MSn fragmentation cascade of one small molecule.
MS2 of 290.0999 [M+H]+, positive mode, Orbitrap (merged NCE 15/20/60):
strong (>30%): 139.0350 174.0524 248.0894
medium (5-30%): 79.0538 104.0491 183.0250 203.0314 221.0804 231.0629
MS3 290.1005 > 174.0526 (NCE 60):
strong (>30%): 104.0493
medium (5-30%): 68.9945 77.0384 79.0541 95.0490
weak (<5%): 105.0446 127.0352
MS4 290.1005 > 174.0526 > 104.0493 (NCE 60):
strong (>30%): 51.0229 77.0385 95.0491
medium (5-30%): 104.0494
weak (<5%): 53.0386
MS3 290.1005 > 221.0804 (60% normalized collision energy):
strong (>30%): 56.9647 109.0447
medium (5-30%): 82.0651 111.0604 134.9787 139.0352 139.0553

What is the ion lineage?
C13H15F3NO3+ -(C5H8O3)-> C8H7F3N+
{"formula": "C13H14F3NO3", "smiles": "CCOC(=O)C(NC(C)=O)(c1ccccc1)C(F)(F)F"}
